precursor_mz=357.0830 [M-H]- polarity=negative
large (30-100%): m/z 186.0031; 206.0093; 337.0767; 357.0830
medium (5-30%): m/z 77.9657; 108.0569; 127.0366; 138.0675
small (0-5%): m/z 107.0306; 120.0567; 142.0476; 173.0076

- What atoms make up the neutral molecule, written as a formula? C14H16F2N4O3S
- Assign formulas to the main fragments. 337.0767 C14H14FN4O3S-; 206.0093 C7H6F2NO2S-; 186.0031 C7H5FNO2S-
- Functional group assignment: sulfonamide; benzene ring; aryl fluoride
- Translate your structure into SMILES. C1COC(c2ncn[nH]2)C1CNS(=O)(=O)c1cc(C)c(F)cc1F
- Instrument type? Bruker timsTOF Pro 2
- Energy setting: 20/40/60 eV combined
- Collision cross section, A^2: 176.4
